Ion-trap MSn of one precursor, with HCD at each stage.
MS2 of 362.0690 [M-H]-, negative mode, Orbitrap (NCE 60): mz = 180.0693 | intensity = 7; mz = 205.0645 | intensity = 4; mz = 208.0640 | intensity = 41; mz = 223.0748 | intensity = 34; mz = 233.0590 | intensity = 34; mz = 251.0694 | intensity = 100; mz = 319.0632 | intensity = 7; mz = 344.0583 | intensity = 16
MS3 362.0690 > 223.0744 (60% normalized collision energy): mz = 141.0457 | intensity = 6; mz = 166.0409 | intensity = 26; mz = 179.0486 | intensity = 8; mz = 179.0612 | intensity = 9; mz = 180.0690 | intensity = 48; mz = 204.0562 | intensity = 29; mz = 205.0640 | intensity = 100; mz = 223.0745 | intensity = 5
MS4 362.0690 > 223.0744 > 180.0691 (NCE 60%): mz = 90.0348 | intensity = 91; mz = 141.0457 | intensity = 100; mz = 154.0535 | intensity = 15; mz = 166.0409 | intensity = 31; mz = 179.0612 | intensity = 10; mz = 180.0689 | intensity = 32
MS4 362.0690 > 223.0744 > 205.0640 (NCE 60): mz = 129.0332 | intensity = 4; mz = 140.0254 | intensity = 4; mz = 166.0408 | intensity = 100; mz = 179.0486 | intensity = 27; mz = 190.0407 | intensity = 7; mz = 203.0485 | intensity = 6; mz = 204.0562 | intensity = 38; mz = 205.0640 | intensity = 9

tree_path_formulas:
C20H13ClN3O2- -(C7H4ClO)-> C13H9N3O- -(CHNO)-> C12H8N2-
C20H13ClN3O2- -(C7H4ClO)-> C13H9N3O- -(H2O)-> C13H7N3-
- Elemental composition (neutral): C20H14ClN3O2
- What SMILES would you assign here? NC(=O)c1ccc2nc(-c3ccc(Oc4ccc(Cl)cc4)cc3)[nH]c2c1
